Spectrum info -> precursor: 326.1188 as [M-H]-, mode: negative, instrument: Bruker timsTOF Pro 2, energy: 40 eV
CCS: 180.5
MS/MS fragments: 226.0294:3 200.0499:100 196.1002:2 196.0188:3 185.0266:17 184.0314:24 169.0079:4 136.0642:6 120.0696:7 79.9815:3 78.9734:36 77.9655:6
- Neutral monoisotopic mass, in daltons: 327.1253
- Ion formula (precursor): C14H20N3O4S-
- Interpreted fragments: 200.0499 C7H10N3O2S-, 184.0314 C7H8N2O2S-, 120.0696 C7H8N2-, 78.9734 HNO2S-, 77.9655 NO2S-
- How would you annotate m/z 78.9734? HNO2S-
- What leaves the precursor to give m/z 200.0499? C7H10O2
- Assigned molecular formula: C14H21N3O4S
- From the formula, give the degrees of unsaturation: 6
- Moieties: amide; methoxy; aniline nitrogen; sulfonamide; benzene ring
- Write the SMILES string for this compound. CNc1ccc(S(N)(=O)=O)cc1NC(=O)CC1(OC)CCC1
